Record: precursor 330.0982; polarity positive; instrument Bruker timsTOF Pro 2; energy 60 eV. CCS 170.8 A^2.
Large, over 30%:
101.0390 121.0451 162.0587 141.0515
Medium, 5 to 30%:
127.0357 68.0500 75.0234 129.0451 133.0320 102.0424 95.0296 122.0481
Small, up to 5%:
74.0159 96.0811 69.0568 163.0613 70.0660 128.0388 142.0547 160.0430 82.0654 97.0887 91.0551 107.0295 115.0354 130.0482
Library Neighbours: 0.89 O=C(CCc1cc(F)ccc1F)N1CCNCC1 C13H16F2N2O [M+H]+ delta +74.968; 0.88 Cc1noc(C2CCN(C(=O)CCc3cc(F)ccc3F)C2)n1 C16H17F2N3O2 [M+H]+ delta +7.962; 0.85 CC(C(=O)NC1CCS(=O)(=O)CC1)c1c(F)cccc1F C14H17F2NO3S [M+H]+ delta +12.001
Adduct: [M+H]+
Formula: C15H17F2NO3S
Smiles: O=C(CCc1cc(F)ccc1F)N1CC2CCS(=O)(=O)C2C1
